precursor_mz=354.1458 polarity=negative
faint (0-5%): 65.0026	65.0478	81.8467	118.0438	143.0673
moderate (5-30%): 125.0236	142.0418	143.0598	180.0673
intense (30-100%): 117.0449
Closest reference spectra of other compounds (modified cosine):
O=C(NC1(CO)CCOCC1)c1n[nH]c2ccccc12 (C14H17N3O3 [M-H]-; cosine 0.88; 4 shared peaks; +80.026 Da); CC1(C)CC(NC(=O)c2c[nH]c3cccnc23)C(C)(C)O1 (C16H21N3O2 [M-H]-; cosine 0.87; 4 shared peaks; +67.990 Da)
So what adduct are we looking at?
[M-H]-
MONOISOTOPIC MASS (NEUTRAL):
355.1532
Possible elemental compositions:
C19H21N3O4 (-0.4 ppm), C9H19F6N7O (-6.9 ppm), C16H31Cl2NOS (+7.7 ppm); 61 CHNOPSFCl formulas within 10 ppm
Elemental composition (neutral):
C19H21N3O4
Molecular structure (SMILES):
COC(=O)c1coc(C(=O)NC(C)c2nc3ccccc3n2C(C)C)c1
MS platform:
Bruker timsTOF Pro 2
Energy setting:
60 eV
Collision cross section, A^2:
193.0
